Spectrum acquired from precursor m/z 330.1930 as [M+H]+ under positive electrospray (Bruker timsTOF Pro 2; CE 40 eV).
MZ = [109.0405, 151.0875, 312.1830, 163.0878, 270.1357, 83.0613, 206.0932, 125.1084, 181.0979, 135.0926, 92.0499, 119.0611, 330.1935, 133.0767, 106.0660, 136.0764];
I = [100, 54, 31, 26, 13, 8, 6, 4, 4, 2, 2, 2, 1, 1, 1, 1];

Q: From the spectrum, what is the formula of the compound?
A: C17H23N5O2
Q: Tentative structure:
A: N(C(=O)c1cn(C(C)C)nc1C)c1ccc(N2CCOCC2)cn1
Q: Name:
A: 3-methyl-N-[5-(morpholin-4-yl)pyridin-2-yl]-1-(propan-2-yl)-1H-pyrazole-4-carboxamide
